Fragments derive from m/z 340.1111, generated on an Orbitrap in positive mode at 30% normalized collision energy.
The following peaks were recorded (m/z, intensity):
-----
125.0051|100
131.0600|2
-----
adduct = [M+H]+
formula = C18H17N3O2S
smiles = Cc1ccsc1C(=O)N1CCC(c2nc(-c3ccccc3)no2)C1
name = 5-[1-(3-METHYLTHIOPHENE-2-CARBONYL)PYRROLIDIN-3-YL]-3-PHENYL-1,2,4-OXADIAZOLE
